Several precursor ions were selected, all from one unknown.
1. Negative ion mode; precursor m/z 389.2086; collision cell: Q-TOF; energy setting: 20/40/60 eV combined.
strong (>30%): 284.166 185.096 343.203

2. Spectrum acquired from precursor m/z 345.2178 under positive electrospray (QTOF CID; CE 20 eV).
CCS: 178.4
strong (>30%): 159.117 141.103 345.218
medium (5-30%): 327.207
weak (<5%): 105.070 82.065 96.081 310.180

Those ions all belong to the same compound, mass 344.2104 from 389.2086 as [M+HCOO]-, 344.2105 from 345.2178 as [M+H]+.
{"formula": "C20H28N2O3", "fragments": "from the [M+HCOO]- precursor, 343.203 C20H27N2O3-; 284.166 C18H22NO2-; 185.096 C13H13O-", "smiles": "Cc1ccccc1C1(C(=O)N2CCCC(O)(CC(N)=O)C2)CCCC1"}
